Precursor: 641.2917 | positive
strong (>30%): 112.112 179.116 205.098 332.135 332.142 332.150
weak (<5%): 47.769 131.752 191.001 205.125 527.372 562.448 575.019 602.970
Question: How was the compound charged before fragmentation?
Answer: [2M+Na]+
Question: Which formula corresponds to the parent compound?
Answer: C15H23N3O2S
Question: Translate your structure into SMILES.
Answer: CN(CC(=O)NC(=O)NCCc1cccs1)C1CCCC1
Question: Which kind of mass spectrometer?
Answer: Bruker timsTOF Pro 2
Question: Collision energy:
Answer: stepped 20/40/60 eV
Question: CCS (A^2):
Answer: 265.1
